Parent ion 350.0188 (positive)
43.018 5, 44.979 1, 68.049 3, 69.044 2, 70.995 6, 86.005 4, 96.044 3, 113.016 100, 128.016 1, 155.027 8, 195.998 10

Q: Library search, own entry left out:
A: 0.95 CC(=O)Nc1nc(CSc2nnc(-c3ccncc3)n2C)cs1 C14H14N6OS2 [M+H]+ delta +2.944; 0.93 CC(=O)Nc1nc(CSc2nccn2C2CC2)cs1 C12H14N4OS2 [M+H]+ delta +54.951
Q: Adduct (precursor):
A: [M+H]+
Q: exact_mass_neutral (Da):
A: 349.0110
Q: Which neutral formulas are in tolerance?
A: C12H13ClNO7P (-0.8 ppm), C13H13Cl2NO6 (-1.3 ppm), C15H12ClN3OS2 (+1.4 ppm), C12H10ClF6NS (-3.3 ppm), C13H8F4NO4P (-3.4 ppm); 55 CHNOPSFCl formulas within 5 ppm
Q: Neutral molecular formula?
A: C15H12ClN3OS2
Q: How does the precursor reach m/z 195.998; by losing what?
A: C6H6N2OS
Q: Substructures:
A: amide, thioether, benzene ring, pyridine, thiazole, aryl chloride
Q: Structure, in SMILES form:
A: c1sc(NC(C)=O)nc1CSc1ccnc2cc(Cl)ccc12
Q: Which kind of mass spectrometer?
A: Orbitrap ID-X
Q: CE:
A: NCE 60
